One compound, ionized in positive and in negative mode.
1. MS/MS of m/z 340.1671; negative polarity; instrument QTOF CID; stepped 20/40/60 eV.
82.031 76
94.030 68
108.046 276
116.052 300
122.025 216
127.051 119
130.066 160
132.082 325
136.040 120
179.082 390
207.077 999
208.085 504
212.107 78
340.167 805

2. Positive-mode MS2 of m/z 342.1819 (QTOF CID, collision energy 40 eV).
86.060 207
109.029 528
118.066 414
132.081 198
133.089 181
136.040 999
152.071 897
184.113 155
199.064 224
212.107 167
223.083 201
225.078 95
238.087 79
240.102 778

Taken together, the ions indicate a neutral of 341.1744 from 340.1671 as [M-H]-, 341.1746 from 342.1819 as [M+H]+.
FORMULA: C19H23N3O3
FRAGMENTS: from the [M-H]- precursor, 208.085 C10H12N2O3-, 207.077 C10H11N2O3-, 179.082 C9H11N2O2-, 132.082 C9H10N-, 116.052 C8H6N-
SMILES: CCNC(=O)CNC(=O)c1ccoc1CN1c2ccccc2CC1C
